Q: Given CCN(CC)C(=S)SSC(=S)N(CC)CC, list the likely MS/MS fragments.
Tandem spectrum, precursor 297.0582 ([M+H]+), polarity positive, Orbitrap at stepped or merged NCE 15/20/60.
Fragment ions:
#1 44.0493 (99)
#2 59.9899 (415)
#3 72.0804 (43)
#4 88.0212 (326)
#5 116.0528 (999)
#6 148.0250 (224)
